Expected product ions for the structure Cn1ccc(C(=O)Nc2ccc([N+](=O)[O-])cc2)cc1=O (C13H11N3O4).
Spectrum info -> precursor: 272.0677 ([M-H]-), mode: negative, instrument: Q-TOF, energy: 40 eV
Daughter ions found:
**>30%** 163.015 [C7H3N2O3-] 134.024 [C7H4NO2-] 133.016 [C7H3NO2-] 108.046 [C6H6NO-] 105.022 [C6H3NO-] 80.051 [C5H6N-]
**5-30%** 272.068 [C13H10N3O4-] 176.021 137.035 [C6H5N2O2-] 117.022 [C7H3NO-]
**<5%** 146.023 138.018 118.030 [C7H4NO-] 107.037
Collision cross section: 161.3
